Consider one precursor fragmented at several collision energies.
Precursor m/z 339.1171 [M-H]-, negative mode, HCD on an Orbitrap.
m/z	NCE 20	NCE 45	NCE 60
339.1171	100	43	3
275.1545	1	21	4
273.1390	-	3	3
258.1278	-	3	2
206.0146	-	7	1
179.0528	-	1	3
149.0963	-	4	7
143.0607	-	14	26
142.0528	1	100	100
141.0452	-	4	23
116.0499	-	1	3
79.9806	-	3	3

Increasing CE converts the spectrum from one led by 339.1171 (C19H19N2O2S-) to one led by 142.0528 (C9H6N2-).
Question: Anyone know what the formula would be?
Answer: C19H20N2O2S
Question: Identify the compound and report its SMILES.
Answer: Cc1cc(C)c(C)c(S(=O)(=O)Nc2cnc3ccccc3c2)c1C
